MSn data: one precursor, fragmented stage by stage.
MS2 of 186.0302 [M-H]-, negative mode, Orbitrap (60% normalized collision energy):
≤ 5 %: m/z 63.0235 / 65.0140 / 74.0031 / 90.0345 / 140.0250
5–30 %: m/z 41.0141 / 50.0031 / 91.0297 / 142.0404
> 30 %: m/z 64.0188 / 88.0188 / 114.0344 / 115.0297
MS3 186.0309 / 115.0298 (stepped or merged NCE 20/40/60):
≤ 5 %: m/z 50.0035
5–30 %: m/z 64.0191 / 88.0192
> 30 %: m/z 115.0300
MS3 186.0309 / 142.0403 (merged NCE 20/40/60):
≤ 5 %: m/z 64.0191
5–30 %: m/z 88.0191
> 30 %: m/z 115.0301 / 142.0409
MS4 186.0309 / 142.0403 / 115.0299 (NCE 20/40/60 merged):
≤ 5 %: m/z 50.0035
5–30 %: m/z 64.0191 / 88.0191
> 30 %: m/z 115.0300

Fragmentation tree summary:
C9H4N3O2-, minus C2HNO2 gives C7H3N2-
C9H4N3O2-, minus CO2 gives C8H4N3-, minus CHN gives C7H3N2-
1. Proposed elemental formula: C9H5N3O2
2. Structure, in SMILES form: N#Cc1ccn2ncc(C(=O)O)c2c1
